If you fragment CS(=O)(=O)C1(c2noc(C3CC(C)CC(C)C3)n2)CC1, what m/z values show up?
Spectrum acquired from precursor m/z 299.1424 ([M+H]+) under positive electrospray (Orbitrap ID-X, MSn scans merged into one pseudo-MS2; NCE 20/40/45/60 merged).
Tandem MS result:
m/z (Th)	RA
299.1434	100
69.0696	93
136.0504	46
81.0447	19
111.1164	18
55.0541	15
110.0711	14
148.0755	10
109.0396	9
91.0541	8
54.0339	7
79.0208	6
